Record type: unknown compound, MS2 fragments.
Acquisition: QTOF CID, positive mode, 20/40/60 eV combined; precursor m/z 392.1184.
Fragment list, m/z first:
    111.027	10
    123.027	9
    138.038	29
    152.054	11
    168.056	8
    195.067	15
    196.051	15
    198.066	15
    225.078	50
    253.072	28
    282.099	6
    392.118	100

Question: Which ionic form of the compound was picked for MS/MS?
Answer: [M+H]+
Question: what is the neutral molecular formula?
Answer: C20H17N5O2S
Question: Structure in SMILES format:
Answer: O=C(Cn1cnc2c(cnn2-c2ccccc2)c1=O)N1CCc2sccc2C1
